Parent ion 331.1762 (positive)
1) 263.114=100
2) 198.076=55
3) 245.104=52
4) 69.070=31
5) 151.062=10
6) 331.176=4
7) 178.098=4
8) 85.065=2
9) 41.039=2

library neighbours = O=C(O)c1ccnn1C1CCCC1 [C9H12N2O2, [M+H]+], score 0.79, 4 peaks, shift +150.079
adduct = [M+H]+
neutral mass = 330.1692
formula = C17H22N4O3
precursor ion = C17H23N4O3+
rdbe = 9
groups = amide, pyrazole
smiles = CC(C1CC1)n1nccc1NC(=O)c1coc(C2CCOCC2)n1
name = N-[1-(1-cyclopropylethyl)-1H-pyrazol-5-yl]-2-(oxan-4-yl)-1,3-oxazole-4-carboxamide
instrument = Orbitrap ID-X
collision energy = 30% (normalized)
